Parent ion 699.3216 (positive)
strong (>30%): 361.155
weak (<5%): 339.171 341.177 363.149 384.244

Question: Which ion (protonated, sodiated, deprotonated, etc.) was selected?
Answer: [2M+Na]+
Question: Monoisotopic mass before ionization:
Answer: 338.1664
Question: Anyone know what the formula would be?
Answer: C17H26N2O3S
Question: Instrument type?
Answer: Bruker timsTOF Pro 2
Question: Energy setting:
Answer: 20 eV
Question: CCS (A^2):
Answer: 233.3
